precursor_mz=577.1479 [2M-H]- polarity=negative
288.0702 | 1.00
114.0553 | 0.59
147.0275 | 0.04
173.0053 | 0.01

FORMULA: C15H15NO3S
PRECURSOR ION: C30H29N2O6S2-
SMILES: c12ccccc1scc2CC(=O)N1CCC(C(=O)O)C1
INSTRUMENT: Bruker timsTOF Pro 2
COLLISION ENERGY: 20/40/60 eV combined
CCS: 229.4
